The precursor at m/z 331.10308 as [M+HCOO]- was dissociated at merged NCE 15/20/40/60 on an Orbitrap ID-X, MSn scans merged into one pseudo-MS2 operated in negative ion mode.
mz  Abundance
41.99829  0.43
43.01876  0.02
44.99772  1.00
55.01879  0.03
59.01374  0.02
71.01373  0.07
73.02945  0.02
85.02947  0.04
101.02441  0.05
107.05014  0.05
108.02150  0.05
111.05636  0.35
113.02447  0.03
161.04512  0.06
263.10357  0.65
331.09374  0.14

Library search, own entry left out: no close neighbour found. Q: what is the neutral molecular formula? C13H18O7. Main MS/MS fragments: 161.04512 C6H9O5-; 108.02150 C6H4O2-; 107.05014 C7H7O-; 101.02441 C4H5O3-; 85.02947 C4H5O2-; 71.01373 C3H3O2-; 55.01879 C3H3O-; 44.99772 CHO2-. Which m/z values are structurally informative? 113.02447 = hexuronic-acid or hexose ring fragment; 59.01374 = acetate or sugar cross-ring ion. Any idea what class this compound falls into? Organic oxygen compounds / Organooxygen compounds. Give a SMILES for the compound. COc1ccc(OC2OC(CO)C(O)C(O)C2O)cc1. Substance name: Methylarbutin. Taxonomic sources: Arctostaphylos uva-ursi.
